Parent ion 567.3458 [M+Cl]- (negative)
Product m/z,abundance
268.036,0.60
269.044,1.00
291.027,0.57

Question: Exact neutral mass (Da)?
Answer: 532.3764
Question: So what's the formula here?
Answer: C32H52O6
Question: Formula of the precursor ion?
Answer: C32H52ClO6-
Question: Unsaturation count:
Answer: 7
Question: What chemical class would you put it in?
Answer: Lipids and lipid-like molecules > Prenol lipids > Triterpenoids
Question: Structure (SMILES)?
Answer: CC(=O)OC(C(O)CC(C)C1=C2CC(O)C3C4(C)CCC(=O)C(C)(C)C4CCC3(C)C2(C)CC1)C(C)(C)O
Question: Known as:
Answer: alisol A 24-acetate
Question: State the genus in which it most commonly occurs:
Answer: Alisma
Question: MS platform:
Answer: Orbitrap ID-X
Question: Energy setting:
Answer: NCE 60
